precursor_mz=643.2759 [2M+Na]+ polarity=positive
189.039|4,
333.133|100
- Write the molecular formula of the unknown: C17H18N4O2
- How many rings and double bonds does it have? 11
- Name: N2-(7-methyl-1,2,3,4-tetrahydronaphthalen-1-yl)pyrazine-2,3-dicarboxamide
- Deduced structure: Cc1ccc2c(c1)C(NC(=O)c1nccnc1C(N)=O)CCC2
- Instrument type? Bruker timsTOF Pro 2
- Energy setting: 20/40/60 eV combined
- CCS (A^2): 246.0
